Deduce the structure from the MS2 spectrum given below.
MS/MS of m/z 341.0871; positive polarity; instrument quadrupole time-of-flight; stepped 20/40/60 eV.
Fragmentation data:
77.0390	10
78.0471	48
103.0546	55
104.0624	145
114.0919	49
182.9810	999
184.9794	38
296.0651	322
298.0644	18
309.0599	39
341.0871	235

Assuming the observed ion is [M+H]+, M is 341.0871 - 1.0073 = 340.0798 Da.
Elemental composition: C15H21BrN2O2, +3.5 ppm, RDBE 6.
Given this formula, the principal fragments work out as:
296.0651 C14H19BrNO+, loss of formamide (or NH3 + CO) (CH3NO)
182.9810 C8H8Br+, loss of C7H14N2O2
114.0919 C6H12NO+, loss of C9H10BrNO
104.0624 C8H8+, loss of C7H14BrN2O2
103.0546 C8H7+, loss of C7H15BrN2O2
Substructure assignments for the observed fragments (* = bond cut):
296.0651 *C1(COC)CCCN1Cc1ccc(C)cc1Br
182.9810 *Cc1ccc(C)cc1Br
114.0919 *N1CCCC1(*)COC
104.0624 *Cc1ccc(C)cc1*
Verdict: COCC1(C(N)=O)CCCN1Cc1ccc(C)cc1Br (formula C15H21BrN2O2).
